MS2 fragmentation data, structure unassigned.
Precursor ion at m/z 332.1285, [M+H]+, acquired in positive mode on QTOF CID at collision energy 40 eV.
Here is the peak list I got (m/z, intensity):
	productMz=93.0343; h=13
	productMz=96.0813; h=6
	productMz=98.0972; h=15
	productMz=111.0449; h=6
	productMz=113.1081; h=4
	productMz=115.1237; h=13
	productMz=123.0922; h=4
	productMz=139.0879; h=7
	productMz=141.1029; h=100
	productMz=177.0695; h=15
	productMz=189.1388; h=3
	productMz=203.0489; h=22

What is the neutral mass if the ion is [M+H]+? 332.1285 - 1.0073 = 331.1212 Da.
10 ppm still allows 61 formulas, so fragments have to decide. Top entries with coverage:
C13H19ClFN5O2 +0.3 ppm, 100%
C13H21N3O5S +3.1 ppm, 100%
C15H18N5O2P +4.3 ppm, 100%
The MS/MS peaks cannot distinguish C13H21N3O5S from C15H18N5O2P. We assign C13H21N3O5S (+3.1 ppm error, RDBE 5).
Here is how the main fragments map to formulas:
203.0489 C7H11N2O3S+, loss of C6H11NO2
177.0695 C6H13N2O2S+, loss of C7H9NO3
141.1029 C7H13N2O+, loss of C6H9NO4S
139.0879 C7H11N2O+, loss of C6H11NO4S
115.1237 C6H15N2+, loss of C7H7NO5S
98.0972 C6H12N+, loss of C7H10N2O5S
93.0343 C6H5O+, loss of C7H17N3O4S
Candidate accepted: NS(=O)(=O)NCC1CCCN(C(=O)C2(C(=O)O)CC=CC2)C1, C13H21N3O5S.
